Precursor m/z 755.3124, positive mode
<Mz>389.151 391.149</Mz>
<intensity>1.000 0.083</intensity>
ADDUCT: [2M+Na]+
FORMULA: C18H26N2O4S
RDBE: 7
INSTRUMENT: Bruker timsTOF Pro 2
COLLISION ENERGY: 20 eV
CCS: 264.2
